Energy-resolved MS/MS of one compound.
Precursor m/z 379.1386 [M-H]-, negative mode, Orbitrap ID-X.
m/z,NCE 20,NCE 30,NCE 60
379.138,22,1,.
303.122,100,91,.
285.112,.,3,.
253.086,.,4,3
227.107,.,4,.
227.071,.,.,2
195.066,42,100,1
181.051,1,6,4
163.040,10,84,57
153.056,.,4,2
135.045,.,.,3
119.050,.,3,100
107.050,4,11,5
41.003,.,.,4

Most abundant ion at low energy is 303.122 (C17H19O5-); at high energy it is 119.050 (C8H7O-).
fragments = 303.122 C17H19O5-, 195.066 C10H11O4-, 163.040 C9H7O3-, 119.050 C8H7O-, 107.050 C7H7O-
formula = C19H24O8
class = Benzenoids > Benzene and substituted derivatives > Benzoic acids and derivatives
smiles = C1(O)C(Oc2cc(C)c(C(=O)OC)c(O)c2C)=C(C)C(=O)C(O)C1(C)OC
name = methyl 4-(4,6-dihydroxy-5-methoxy-2,5-dimethyl-3-oxocyclohexen-1-yl)oxy-2-hydroxy-3,6-dimethylbenzoate
